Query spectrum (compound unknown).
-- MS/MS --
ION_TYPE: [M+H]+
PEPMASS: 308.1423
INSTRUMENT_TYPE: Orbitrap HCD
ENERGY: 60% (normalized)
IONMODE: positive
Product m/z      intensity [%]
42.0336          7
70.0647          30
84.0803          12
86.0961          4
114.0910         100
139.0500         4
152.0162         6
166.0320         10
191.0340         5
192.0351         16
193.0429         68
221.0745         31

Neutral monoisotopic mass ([M+H]+): 308.1423 - 1.0073 = 307.1350 Da
Searched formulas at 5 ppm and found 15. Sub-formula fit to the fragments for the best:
C14H23ClFNO3 -0.1 ppm, 93%
C15H21N3O2S -1.4 ppm, 98%
C8H18FN9OS +3.6 ppm, 97%
The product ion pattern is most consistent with C15H21N3O2S (mass error -1.4 ppm, RDBE 7).
Consistent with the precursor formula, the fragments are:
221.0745 C11H13N2OS+, loss of morpholine (C4H9NO)
193.0429 C9H9N2OS+, loss of C6H13NO
192.0351 C9H8N2OS+, loss of C6H14NO
166.0320 C8H8NOS+, loss of C7H14N2O
114.0910 C6H12NO+, loss of C9H10N2OS
84.0803 C5H10N+, loss of C10H12N2O2S
70.0647 C4H8N+, loss of C11H14N2O2S
Substructure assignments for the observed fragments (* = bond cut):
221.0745 *CCNc1nc2ccc(OCC)cc2s1
193.0429 *Nc1nc2ccc(OCC)cc2s1
192.0351 *Nc1nc2ccc(OCC)cc2s1
166.0320 *COc1ccc2nc(*)sc2c1
In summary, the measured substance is CCOc1ccc2nc(NCCN3CCOCC3)sc2c1, of composition C15H21N3O2S.
